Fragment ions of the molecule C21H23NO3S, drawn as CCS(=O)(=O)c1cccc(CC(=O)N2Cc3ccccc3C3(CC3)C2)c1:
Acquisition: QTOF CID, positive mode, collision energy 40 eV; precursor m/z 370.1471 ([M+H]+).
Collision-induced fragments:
- S [30-100%]: 158.097 [C11H12N+], 160.112 [C11H14N+], 183.048 [C9H11O2S+]
- M [5-30%]: 128.062 [C10H8+], 130.066 [C9H8N+], 131.073 [C9H9N+], 143.086 [C11H11+], 155.016 [C7H7O2S+]
- W [0-5%]: 91.055 [C7H7+], 127.054 [C10H7+], 131.086 [C10H11+], 143.074 [C10H9N+]
Collision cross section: 192.9
